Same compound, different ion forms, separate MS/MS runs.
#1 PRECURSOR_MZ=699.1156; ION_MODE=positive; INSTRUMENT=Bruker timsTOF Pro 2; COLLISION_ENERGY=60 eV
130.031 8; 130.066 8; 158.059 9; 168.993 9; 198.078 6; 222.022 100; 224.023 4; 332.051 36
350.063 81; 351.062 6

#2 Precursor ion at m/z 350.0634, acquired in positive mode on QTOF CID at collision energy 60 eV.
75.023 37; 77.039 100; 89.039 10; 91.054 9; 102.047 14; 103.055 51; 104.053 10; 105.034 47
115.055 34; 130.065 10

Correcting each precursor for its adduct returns 349.0542 from 699.1156 as [2M+H]+; 349.0561 from 350.0634 as [M+H]+.
{"formula": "C15H15N3O3S2", "fragments": "from the [2M+H]+ precursor, 350.063 C15H16N3O3S2+, 222.022 C10H8NO3S+, 130.031 C5H8NOS+", "name": "N-(4,5-dimethyl-1,3-thiazol-2-yl)-3-[(prop-2-yn-1-yl)sulfamoyl]benzamide", "smiles": "S(=O)(=O)(NCC#C)c1cccc(C(=O)Nc2nc(C)c(C)s2)c1"}
